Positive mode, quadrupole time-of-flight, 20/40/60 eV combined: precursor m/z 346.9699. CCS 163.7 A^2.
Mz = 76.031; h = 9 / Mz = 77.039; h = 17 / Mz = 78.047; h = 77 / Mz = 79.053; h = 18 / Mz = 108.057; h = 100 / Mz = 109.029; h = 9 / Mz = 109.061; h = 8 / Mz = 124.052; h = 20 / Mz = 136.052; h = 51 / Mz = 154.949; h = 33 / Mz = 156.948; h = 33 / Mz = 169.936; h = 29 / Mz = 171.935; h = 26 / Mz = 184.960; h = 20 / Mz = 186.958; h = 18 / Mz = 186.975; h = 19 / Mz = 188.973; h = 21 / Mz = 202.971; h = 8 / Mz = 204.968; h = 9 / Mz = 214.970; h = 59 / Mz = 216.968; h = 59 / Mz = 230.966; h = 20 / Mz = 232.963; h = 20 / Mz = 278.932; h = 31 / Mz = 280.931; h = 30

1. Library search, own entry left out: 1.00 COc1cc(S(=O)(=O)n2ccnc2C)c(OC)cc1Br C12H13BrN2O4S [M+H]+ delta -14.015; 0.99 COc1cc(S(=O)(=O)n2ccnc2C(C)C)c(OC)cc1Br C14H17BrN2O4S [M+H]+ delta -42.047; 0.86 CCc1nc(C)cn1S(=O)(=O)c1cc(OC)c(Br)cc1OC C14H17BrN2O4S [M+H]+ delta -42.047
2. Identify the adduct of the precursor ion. [M+H]+
3. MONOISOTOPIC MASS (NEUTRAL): 345.9623
4. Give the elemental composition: C11H11BrN2O4S
5. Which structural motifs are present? methoxy; benzene ring; pyrazole; aryl bromide
6. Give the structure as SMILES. COc1cc(S(=O)(=O)n2cccn2)c(OC)cc1Br
